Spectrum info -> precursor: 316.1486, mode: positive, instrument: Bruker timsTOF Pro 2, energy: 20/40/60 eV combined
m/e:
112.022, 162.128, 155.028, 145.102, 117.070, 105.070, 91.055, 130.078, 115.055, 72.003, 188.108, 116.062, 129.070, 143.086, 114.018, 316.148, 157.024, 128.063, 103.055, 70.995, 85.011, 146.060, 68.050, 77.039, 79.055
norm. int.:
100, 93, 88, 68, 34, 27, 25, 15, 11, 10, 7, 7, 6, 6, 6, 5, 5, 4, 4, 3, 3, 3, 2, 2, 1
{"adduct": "[M+H]+", "neutral_mass": "315.1405", "precursor_ion": "C17H22N3OS+", "fragments": "162.128 C11H16N+; 155.028 C6H7N2OS+; 145.102 C11H13+; 117.070 C9H9+; 112.022 C5H6NS+", "diagnostic_ions": "91.055 = benzyl/tropylium", "formula": "C17H21N3OS", "rdbe": "9", "groups": "urea, benzene ring, thiazole", "smiles": "CCC1Cc2ccccc2CN1C(=O)NCc1nc(C)cs1"}
